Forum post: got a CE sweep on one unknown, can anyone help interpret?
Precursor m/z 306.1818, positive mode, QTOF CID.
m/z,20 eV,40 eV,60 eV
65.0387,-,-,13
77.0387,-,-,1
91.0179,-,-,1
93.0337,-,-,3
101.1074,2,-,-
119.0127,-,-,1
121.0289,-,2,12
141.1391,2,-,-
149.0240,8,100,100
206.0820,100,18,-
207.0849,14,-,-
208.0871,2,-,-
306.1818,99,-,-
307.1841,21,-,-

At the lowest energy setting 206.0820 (C11H12NO3+) is the base peak; at the highest, 149.0240 (C8H5O3+) is.
Q: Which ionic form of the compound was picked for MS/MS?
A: [M+H]+
Q: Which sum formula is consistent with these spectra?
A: C16H23N3O3
Q: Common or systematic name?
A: N-[2-(4-methylpiperazin-1-yl)propyl]-1,3-dioxaindane-4-carboxamide
Q: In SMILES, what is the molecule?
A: CC(CNC(=O)c1cccc2c1OCO2)N1CCN(C)CC1
